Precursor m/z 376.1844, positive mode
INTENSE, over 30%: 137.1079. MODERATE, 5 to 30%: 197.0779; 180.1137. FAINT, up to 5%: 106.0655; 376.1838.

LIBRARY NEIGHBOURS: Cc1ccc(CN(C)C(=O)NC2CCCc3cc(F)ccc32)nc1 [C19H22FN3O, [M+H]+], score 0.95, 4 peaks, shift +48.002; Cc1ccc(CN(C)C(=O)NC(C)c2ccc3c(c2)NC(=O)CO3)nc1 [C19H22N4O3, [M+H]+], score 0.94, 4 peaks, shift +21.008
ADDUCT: [M+H]+
NEUTRAL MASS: 375.1758
FORMULA: C20H23F2N3O2
FRAGMENTS: 197.0779 C11H11F2O+, 137.1079 C8H13N2+, 106.0655 C7H8N+
SMILES: c1(OC(F)F)ccc2c(c1)CCCC2NC(=O)N(C)Cc1ccc(C)cn1
INSTRUMENT: Bruker timsTOF Pro 2
COLLISION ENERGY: 20 eV
